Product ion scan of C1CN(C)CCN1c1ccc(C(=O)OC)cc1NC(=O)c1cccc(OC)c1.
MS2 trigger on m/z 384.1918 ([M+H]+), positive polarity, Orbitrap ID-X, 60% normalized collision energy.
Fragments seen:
135.0440 100 C8H7O2+
125.0596 54
107.0490 7 C7H7O+
105.0446 2
95.0490 13 C6H7O+
92.0255 5 C6H4O+
79.0540 3 C6H7+
77.0384 7 C6H5+
